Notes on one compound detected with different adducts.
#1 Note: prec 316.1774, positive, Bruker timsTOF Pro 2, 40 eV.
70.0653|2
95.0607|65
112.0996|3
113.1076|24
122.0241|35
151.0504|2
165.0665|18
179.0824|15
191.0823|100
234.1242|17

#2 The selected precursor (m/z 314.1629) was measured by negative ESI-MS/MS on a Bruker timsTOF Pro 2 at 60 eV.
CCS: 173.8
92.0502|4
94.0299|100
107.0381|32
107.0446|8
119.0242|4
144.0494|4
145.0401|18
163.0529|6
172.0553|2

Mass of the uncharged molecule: 315.1701 from 316.1774 as [M+H]+; 315.1702 from 314.1629 as [M-H]-.
Question: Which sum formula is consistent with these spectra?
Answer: C16H21N5O2
Question: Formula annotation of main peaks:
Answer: from the [M+H]+ precursor, 191.0823 C10H11N2O2+; 165.0665 C8H9N2O2+; 122.0241 C6H4NO2+; 113.1076 C6H13N2+; 95.0607 C5H7N2+
Question: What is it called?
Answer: 3-{4-[(1-methyl-1H-imidazol-2-yl)methyl]-1,4-diazepane-1-carbonyl}pyridin-2-ol
Question: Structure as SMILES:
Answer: c1(CN2CCCN(C(=O)c3cccnc3O)CC2)nccn1C
